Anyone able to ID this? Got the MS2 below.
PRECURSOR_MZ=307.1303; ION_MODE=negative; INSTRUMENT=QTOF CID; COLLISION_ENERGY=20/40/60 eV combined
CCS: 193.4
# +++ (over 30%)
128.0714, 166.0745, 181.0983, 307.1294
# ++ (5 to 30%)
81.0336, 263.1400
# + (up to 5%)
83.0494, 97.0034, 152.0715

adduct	[M-H]-
formula	C15H20N2O5
groups	carboxylic acid; amide; piperidine; furan
smiles	C(C(=O)N1CCCC(C(=O)O)C1)N(C)C(=O)c1occc1C
